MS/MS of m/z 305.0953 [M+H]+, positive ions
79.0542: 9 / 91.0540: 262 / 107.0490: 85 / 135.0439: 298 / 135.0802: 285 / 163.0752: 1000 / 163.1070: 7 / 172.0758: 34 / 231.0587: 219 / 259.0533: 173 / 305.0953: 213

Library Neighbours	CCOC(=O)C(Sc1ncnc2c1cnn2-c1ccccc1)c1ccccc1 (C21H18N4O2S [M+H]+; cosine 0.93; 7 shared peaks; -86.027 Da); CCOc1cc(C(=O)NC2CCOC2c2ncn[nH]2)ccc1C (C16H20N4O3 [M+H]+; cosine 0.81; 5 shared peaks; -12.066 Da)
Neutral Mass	304.0882
Candidate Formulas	C13H18F2N2S2 (+0.3 ppm), C15H16N2O3S (-0.5 ppm), C10H19F2O6P (-2.3 ppm), C17H17ClO3 (+4.6 ppm); 30 CHNOPSFCl formulas within 5 ppm
Formula	C15H16N2O3S
Fragments	259.0533 C13H11N2O2S+; 231.0587 C12H11N2OS+; 163.0752 C10H11O2+; 135.0802 C9H11O+; 135.0439 C8H7O2+; 107.0490 C7H7O+; 91.0540 C7H7+
Diagnostic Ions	91.0540 = benzyl/tropylium
Smiles	CCOC(=O)C(Sc1nc(=O)cc(C)[nH]1)c1ccccc1
Name	ETHYL 2-[(4-HYDROXY-6-METHYLPYRIMIDIN-2-YL)SULFANYL]-2-PHENYLACETATE
Instrument	Orbitrap ID-X
Collision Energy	NCE 20%
